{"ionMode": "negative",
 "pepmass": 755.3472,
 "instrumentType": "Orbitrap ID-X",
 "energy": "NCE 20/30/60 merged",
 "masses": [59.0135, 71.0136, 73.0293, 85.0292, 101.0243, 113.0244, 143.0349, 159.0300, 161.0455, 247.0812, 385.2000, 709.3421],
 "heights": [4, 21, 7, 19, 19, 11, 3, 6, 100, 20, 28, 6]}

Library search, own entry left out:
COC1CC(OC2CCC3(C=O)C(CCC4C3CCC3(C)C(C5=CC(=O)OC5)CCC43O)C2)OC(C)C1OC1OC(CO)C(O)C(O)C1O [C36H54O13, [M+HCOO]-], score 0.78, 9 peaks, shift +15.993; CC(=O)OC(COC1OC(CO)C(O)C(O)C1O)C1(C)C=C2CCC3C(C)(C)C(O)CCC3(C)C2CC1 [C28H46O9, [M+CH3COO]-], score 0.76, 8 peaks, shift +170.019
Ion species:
[M+HCOO]-
What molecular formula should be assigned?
C36H54O14
Informative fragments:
113.0244 = hexuronic-acid or hexose ring fragment; 59.0135 = acetate or sugar cross-ring ion
How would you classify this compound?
Steroid lactones
To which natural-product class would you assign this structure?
Terpenoids; Steroids; Cardenolides
So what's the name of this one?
Strophanthin K
Compound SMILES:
COC1CC(OC2CCC3(C=O)C4CCC5(C)C(C6=CC(=O)OC6)CCC5(O)C4CCC3(O)C2)OC(C)C1OC1OC(CO)C(O)C(O)C1O
In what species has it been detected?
Strophanthus kombe, Adonis tianschanica, Adonis mongolica
